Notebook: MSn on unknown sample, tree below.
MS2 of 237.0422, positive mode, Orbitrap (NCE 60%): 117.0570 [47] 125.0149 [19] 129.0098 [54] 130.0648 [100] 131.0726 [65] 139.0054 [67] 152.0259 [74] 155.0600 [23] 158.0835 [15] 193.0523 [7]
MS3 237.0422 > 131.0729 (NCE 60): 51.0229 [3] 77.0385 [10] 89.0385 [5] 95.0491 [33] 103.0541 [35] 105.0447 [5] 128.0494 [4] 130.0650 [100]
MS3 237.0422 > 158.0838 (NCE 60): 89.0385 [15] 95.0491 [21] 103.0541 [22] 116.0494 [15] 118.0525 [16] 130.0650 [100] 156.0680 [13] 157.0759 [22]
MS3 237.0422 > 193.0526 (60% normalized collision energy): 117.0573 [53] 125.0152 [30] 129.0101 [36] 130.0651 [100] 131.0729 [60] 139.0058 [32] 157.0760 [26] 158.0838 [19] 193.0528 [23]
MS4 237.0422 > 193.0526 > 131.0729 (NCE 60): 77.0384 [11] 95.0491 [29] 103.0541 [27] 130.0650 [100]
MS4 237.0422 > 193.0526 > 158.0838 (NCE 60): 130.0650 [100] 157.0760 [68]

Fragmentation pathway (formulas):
C11H10ClN2O2+ -(CClO2)-> C10H10N2+
C11H10ClN2O2+ -(CO2)-> C10H10ClN2+ -(Cl)-> C10H10N2+
adduct	[M+H]+
formula	C11H9ClN2O2
smiles	Cc1c(C(=O)O)cnn1-c1ccc(Cl)cc1
